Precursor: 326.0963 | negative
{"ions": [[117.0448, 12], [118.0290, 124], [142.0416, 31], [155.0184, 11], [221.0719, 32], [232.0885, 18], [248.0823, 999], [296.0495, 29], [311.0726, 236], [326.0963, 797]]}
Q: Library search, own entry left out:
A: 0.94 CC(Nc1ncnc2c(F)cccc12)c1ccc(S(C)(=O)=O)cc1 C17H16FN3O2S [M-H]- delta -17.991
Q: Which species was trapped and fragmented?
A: [M-H]-
Q: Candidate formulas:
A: C17H17N3O2S (-1.7 ppm), C15H22NO3PS (-6.8 ppm), C14H16ClF2N5 (-8.1 ppm); 58 CHNOPSFCl formulas within 10 ppm
Q: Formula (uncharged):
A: C17H17N3O2S
Q: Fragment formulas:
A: 311.0726 C16H13N3O2S-; 142.0416 C8H4N3-
Q: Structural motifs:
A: sulfone, benzene ring, pyrimidine
Q: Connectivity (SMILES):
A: CC(Nc1ncnc2ccccc12)c1ccc(S(C)(=O)=O)cc1
Q: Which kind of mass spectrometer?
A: Bruker timsTOF Pro 2
Q: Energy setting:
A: stepped 20/40/60 eV
Q: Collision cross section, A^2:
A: 202.9
